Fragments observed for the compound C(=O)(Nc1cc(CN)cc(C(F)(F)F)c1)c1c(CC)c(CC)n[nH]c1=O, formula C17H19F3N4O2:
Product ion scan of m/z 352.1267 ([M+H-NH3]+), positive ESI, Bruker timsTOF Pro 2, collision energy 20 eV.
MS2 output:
149.072, 3; 174.052, 3 C8H7F3N+; 177.066, 52 C9H9N2O2+;
332.121, 88 C17H16F2N3O2+; 334.116, 8 C17H15F3N3O+; 352.127, 100 C17H17F3N3O2+
CCS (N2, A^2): 173.4
